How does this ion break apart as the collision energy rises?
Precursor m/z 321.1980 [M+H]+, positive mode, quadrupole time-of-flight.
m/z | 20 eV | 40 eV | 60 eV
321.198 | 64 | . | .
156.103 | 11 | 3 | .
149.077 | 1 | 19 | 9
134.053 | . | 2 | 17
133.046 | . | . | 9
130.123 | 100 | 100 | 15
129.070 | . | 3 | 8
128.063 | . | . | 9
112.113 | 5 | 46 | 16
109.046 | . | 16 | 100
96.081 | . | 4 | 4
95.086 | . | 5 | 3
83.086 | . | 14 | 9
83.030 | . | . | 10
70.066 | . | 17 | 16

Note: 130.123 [C7H16NO+] is the top peak at low CE, replaced by 109.046 [C7H6F+] once the energy is high.
Base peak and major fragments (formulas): 156.103 C8H14NO2+; 149.077 C10H10F+; 134.053 C9H7F+; 130.123 C7H16NO+; 112.113 C7H14N+; 109.046 C7H6F+; 83.086 C6H11+; 70.066 C4H8N+
Determine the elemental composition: C18H25FN2O2
Translate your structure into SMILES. CC1(CO)CCN(C(=O)NC2CC(c3ccc(F)cc3)C2)CC1
Annotated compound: 4-(hydroxymethyl)-4-methyl-N-[(1r,3r)-3-(4-fluorophenyl)cyclobutyl]piperidine-1-carboxamide
